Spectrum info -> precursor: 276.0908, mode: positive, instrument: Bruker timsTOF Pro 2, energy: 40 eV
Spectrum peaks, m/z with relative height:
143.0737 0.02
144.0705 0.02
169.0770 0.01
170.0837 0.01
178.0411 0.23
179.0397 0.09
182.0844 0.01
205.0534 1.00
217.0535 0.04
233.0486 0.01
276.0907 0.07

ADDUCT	[M+H]+
NEUTRAL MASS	275.0825
FORMULA	C14H14ClN3O
RDBE	9
SMILES	CN1CCC(Nc2ccnc3ccc(Cl)cc23)C1=O
